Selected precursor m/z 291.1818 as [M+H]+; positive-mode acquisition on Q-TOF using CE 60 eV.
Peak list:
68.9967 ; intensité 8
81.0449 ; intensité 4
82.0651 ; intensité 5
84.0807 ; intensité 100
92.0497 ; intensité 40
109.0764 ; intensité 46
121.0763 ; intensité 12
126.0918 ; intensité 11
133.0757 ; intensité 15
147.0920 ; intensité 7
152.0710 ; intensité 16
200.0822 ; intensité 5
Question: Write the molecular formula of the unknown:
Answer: C15H22N4O2
Question: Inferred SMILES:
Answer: CNC(=O)CC(=O)N1CCCC1CNc1cccc(C)n1
